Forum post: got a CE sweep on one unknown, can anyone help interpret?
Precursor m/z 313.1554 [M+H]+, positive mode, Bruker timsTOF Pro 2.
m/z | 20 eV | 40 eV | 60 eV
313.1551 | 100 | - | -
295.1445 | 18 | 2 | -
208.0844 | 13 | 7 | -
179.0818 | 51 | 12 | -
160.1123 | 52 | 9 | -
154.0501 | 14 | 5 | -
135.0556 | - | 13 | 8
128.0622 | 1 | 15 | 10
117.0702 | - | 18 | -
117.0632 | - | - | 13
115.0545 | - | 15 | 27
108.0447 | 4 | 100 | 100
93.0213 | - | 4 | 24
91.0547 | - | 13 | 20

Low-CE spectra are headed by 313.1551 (C18H21N2O3+); high-CE spectra are headed by 108.0447 (C6H6NO+).
{"formula": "C18H20N2O3", "smiles": "COc1ccnc(C(=O)N2CCOC(C)(c3ccccc3)C2)c1", "name": "4-(4-methoxypyridine-2-carbonyl)-2-methyl-2-phenylmorpholine"}
